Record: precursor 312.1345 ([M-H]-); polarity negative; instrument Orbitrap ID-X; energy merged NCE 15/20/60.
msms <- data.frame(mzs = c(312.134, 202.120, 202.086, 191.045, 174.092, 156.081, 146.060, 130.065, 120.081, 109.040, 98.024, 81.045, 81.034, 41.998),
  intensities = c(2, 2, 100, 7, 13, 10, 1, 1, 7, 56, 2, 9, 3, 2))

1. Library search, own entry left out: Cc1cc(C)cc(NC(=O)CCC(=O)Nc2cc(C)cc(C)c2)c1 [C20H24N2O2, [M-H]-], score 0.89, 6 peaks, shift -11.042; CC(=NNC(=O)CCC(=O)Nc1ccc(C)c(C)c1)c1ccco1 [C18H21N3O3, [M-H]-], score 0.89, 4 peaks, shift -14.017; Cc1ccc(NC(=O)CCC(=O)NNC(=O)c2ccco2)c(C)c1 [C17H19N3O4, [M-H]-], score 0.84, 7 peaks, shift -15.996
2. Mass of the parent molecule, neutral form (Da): 313.1426
3. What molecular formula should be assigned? C17H19N3O3
4. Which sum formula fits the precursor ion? C17H18N3O3-
5. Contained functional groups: amide, benzene ring, furan
6. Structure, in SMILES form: Cc1ccc(NC(=O)CCC(=O)NN=Cc2ccco2)c(C)c1
